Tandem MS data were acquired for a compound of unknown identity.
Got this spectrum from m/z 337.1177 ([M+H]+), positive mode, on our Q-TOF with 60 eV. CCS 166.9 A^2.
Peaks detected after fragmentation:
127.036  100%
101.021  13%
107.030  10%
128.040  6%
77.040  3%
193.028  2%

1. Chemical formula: C14H16F4N2O3
2. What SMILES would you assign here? c1(F)cccc(OC(F)(F)F)c1CN1CCOC(C(=O)NC)C1
